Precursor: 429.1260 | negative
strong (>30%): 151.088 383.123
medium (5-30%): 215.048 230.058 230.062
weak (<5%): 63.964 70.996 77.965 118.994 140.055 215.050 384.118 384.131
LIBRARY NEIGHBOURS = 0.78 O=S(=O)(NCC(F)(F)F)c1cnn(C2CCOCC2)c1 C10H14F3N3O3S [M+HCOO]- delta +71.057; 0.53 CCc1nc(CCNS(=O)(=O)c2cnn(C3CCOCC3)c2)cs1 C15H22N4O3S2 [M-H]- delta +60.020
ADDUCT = [M+HCOO]-
FORMULA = C16H24N4O3S2
FRAGMENTS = 383.123 C16H23N4O3S2-; 151.088 C8H11N2O-; 77.965 NO2S-
SMILES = CC(C)c1nc(CCNS(=O)(=O)c2cnn(C3CCOCC3)c2)cs1
INSTRUMENT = Bruker timsTOF Pro 2
COLLISION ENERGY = stepped 20/40/60 eV
CCS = 204.4
